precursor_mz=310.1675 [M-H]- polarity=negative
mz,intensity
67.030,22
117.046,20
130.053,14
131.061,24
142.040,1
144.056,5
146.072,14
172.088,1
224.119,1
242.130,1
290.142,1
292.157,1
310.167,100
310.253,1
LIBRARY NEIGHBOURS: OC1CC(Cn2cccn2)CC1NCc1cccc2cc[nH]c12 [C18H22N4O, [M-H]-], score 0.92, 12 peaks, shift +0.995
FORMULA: C17H21N5O
PRECURSOR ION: C17H20N5O-
SMILES: OC1CC(Cn2cccn2)CC1NCc1cccc2cn[nH]c12
INSTRUMENT: Orbitrap ID-X
COLLISION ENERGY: NCE 20/45/60 merged
